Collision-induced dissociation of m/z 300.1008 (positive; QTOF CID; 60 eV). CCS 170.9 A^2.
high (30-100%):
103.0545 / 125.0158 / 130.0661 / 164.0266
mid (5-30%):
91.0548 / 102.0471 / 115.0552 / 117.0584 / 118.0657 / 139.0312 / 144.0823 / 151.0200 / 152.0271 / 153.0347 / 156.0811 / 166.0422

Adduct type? [M+H]+. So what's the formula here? C14H18ClNO4. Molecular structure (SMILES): C1CN(CC(C)(O)C(=O)O)CC(c2cccc(Cl)c2)O1.
